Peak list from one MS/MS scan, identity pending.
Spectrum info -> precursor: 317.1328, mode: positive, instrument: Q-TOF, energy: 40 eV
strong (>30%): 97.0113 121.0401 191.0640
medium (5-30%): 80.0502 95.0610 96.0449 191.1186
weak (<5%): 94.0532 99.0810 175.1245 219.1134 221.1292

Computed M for [M+H]+: 317.1328 - 1.0073 = 316.1255
Mass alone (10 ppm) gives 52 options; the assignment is C17H20N2O2S, error +3.1 ppm, RDBE 9.
Top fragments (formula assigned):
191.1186 C11H15N2O+, loss of C6H6OS
191.0640 C10H11N2S+, loss of C7H10O2
121.0401 C6H5N2O+, loss of C11H16OS
97.0113 C5H5S+, loss of C12H16N2O2
95.0610 C5H7N2+, loss of C12H14O2S
Q: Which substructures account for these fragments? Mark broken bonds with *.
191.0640 *N(Cc1ccsc1)c1cccnc1
121.0401 *C(=O)N(*)c1cccnc1
97.0113 *Cc1ccsc1
95.0610 *N(*)c1cccnc1
Confirmed: CC1CC(C)C(C(=O)N(Cc2ccsc2)c2cccnc2)O1 (C17H20N2O2S).
